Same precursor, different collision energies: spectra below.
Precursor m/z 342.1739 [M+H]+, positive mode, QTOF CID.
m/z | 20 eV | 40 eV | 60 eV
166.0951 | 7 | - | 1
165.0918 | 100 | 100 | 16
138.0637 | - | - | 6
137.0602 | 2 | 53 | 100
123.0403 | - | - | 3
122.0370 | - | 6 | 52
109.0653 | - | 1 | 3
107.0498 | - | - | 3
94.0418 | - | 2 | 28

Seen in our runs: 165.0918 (C10H13O2+) tops the low-energy scan, 137.0602 (C8H9O2+) tops the high-energy scan.
FORMULA	C17H27NO4S
SMILES	CCOc1cc(CN2CCC(C)(C)S(=O)(=O)CC2)ccc1OC
